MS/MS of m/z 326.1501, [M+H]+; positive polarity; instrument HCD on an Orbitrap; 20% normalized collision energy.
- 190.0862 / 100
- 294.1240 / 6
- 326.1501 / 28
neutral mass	325.1426
formula	C18H19N3O3
precursor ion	C18H20N3O3+
rdbe	11
smiles	COC(=O)N1CCc2ccccc2C1C(=O)NCc1ccncc1
